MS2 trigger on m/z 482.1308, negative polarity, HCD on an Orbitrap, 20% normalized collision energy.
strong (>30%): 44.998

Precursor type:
[M+HCOO]-
Neutral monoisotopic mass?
437.1322
Anyone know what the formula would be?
C22H20FN5O2S
Please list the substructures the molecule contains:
amide; methoxy; thioether; benzene ring; aryl fluoride
Structure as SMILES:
c1cc(F)ccc1-c1ccc2nnc(SCC(=O)NCCc3ccccc3OC)n2n1
